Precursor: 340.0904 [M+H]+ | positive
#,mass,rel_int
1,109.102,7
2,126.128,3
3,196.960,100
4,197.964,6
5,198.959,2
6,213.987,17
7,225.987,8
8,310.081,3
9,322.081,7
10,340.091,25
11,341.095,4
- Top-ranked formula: C16H22BrNO2
- Which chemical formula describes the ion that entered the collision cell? C16H23BrNO2+
- What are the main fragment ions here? 225.987 C9H9BrNO+; 213.987 C8H9BrNO+; 196.960 C8H6BrO+
- Anyone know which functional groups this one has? amide; benzene ring; aryl bromide
- Deduced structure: Cc1ccc(Br)c(C(=O)NCCC2CCOC(C)C2)c1
- MS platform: Bruker timsTOF Pro 2
- Which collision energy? 20 eV
- Collision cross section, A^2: 172.8
